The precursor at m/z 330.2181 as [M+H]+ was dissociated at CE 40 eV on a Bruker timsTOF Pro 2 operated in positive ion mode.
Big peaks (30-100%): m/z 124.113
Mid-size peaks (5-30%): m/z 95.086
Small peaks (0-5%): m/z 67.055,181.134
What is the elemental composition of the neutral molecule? C19H27N3O2
SMILES: CCc1ccccc1NC(=O)CNC(=O)CN1CCC2CCCC21
